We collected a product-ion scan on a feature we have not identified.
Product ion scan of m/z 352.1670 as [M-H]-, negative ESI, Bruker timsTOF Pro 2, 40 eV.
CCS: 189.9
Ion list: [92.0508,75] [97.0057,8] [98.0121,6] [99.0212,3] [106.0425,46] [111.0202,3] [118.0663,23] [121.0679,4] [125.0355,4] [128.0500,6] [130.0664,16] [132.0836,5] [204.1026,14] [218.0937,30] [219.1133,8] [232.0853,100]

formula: C20H23N3O3
smiles: COc1ccc(CCNC(=O)NC2CCN(c3ccccc3)C2=O)cc1
name: 1-[2-(4-methoxyphenyl)ethyl]-3-(2-oxo-1-phenylpyrrolidin-3-yl)urea
